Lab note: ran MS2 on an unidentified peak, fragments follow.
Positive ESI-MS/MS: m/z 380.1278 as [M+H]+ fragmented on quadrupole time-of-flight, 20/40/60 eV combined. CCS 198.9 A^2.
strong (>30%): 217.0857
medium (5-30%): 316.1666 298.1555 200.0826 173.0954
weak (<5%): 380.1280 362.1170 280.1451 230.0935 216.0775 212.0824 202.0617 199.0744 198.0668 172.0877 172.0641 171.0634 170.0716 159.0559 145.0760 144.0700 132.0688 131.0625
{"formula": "C17H21N3O5S", "smiles": "Cn1cc(C(=O)O)c(-c2ccc(NS(=O)(=O)CC3CCCCO3)cc2)n1"}
